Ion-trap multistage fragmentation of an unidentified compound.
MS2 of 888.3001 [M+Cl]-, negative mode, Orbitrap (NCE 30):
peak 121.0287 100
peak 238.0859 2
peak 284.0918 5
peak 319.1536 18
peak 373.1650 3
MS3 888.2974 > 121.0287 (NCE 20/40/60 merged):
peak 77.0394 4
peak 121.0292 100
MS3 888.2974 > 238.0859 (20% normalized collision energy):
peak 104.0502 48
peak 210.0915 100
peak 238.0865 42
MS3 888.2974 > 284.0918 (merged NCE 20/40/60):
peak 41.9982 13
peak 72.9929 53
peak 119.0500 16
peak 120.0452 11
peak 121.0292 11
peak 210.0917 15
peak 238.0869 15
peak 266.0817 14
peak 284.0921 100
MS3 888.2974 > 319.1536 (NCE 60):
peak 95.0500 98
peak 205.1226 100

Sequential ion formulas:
C47H51ClNO14- -(C40H46ClNO12)-> C7H5O2-
C47H51ClNO14- -(C31H37ClO10)-> C16H14NO4-
C47H51ClNO14- -(C29H28ClNO9)-> C18H23O5-
1. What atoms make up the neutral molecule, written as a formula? C47H51NO14
2. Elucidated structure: c1(C(NC(=O)c2ccccc2)C(O)C(=O)OC2CC3(O)C(OC(=O)c4ccccc4)C4C5(OC(C)=O)COC5CC(O)C4(C)C(=O)C(OC(C)=O)C(=C2C)C3(C)C)ccccc1
